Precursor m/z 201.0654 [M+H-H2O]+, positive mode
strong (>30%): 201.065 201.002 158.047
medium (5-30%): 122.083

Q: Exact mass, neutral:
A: 218.0691
Q: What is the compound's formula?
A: C11H10N2O3
Q: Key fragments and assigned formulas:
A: 158.047 C9H6N2O+
Q: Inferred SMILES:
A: COc1cccc(-n2ccc(C(=O)O)n2)c1
Q: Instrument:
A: Orbitrap ID-X
Q: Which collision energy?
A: NCE 20
